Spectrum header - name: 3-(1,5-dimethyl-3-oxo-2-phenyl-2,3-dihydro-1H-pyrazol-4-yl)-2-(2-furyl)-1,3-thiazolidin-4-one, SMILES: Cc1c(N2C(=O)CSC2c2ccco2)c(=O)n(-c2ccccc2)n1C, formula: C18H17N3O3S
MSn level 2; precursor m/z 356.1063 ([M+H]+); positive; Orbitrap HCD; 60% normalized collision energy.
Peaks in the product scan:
-----
mass: 56.0495, intensity: 999
mass: 83.0603, intensity: 524
mass: 97.0106, intensity: 360
mass: 104.0494, intensity: 405
mass: 120.0444, intensity: 324
mass: 125.0056, intensity: 215
mass: 132.0445, intensity: 105
mass: 141.0660, intensity: 117
mass: 147.0917, intensity: 106
mass: 170.0601, intensity: 300
mass: 207.0764, intensity: 413
mass: 251.0815, intensity: 163
-----
